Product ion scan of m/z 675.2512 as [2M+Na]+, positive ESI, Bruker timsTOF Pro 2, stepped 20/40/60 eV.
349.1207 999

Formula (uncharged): C15H22N2O4S. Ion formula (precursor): C30H44N4NaO8S2+.
